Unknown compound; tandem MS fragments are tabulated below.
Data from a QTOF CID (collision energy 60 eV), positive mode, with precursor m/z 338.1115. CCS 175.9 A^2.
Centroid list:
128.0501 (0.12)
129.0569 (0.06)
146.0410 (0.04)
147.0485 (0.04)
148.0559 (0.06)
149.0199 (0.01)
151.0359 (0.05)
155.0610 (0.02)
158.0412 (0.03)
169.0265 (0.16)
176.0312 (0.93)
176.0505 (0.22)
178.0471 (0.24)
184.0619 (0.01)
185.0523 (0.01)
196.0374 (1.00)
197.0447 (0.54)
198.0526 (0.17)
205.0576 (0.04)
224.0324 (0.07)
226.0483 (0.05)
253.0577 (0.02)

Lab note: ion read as [M+H]+, so M = 338.1115 - 1.0073 = 337.1042 Da.
Formula: C16H14F3N3O2, +1.2 ppm, RDBE 10 (one of 74 candidates at 10 ppm).
Interpretation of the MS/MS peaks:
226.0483 C11H7F3NO+, loss of C5H8N2O
224.0324 C11H5F3NO+, loss of C5H10N2O
205.0576 C11H7F2N2+, loss of C5H8FNO2
198.0526 C10H7F3N+, loss of C6H8N2O2
197.0447 C10H6F3N+, loss of C6H9N2O2
196.0374 C10H5F3N+, loss of C6H10N2O2
129.0569 C9H7N+, loss of C7H8F3N2O2
The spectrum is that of N-cyclopropyl-2-{[4-(trifluoromethyl)quinolin-3-yl]formamido}acetamide, C16H14F3N3O2, SMILES O=C(CNC(=O)c1cnc2ccccc2c1C(F)(F)F)NC1CC1.
Other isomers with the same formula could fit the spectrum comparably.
